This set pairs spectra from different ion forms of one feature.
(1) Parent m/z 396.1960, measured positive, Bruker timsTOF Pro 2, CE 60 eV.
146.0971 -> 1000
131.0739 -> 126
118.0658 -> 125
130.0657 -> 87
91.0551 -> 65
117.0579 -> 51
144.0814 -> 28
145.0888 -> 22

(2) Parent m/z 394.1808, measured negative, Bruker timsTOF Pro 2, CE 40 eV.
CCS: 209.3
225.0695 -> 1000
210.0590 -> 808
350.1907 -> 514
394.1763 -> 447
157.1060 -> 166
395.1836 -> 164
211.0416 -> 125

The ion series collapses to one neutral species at 395.1887 from 396.1960 as [M+H]+, 395.1881 from 394.1808 as [M-H]-.
Elemental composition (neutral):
C19H29N3O4S
Annotated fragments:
from the [M-H]- precursor, 350.1907 C18H28N3O2S-; 225.0695 C10H13N2O2S-; 210.0590 C10H12NO2S-
Write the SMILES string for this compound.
CCN(CC(=O)O)C1CCN(S(=O)(=O)c2ccc3c(c2)N(C)CCC3)CC1
